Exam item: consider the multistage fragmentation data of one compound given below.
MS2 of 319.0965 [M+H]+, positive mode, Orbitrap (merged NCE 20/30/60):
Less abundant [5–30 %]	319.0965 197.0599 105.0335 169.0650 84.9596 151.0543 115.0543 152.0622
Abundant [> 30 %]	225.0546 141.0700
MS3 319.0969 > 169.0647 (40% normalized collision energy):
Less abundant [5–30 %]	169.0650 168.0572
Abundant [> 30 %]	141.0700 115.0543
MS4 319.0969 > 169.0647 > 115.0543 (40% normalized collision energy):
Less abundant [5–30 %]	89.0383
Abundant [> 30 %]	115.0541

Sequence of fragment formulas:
C20H15O4+ -(C8H6O3)-> C12H9O+ -(C3H2O)-> C9H7+
- Molecular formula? C20H14O4
- Which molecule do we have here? phenolphthalein
- SMILES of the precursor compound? O=C1OC(c2ccc(O)cc2)(c2ccc(O)cc2)c2ccccc21
